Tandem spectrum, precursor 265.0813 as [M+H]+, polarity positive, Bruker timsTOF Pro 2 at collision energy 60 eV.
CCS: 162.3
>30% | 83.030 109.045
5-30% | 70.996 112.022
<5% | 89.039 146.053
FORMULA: C13H13FN2OS
SMILES: Cc1nc(CC(=O)NCc2ccc(F)cc2)cs1
NAME: N-[(4-fluorophenyl)methyl]-2-(2-methyl-1,3-thiazol-4-yl)acetamide
